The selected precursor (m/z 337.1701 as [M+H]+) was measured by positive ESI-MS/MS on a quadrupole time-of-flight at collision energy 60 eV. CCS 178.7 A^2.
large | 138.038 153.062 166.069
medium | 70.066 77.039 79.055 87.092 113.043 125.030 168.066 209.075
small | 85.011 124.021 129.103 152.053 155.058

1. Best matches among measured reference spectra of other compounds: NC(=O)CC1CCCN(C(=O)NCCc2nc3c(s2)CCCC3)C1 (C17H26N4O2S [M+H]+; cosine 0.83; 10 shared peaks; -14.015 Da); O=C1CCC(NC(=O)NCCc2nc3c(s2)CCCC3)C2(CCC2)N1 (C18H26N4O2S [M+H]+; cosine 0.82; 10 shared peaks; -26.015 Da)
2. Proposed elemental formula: C16H24N4O2S
3. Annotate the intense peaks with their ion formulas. 209.075 C10H13N2OS+, 166.069 C9H12NS+, 153.062 C8H11NS+, 152.053 C8H10NS+, 138.038 C7H8NS+, 125.030 C6H7NS+, 87.092 C4H11N2+, 70.066 C4H8N+
4. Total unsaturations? 7
5. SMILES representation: CC(=O)NC1CCN(C(=O)NCCc2nc3c(s2)CCCC3)C1
6. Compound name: 3-acetamido-N-[2-(4,5,6,7-tetrahydro-1,3-benzothiazol-2-yl)ethyl]pyrrolidine-1-carboxamide
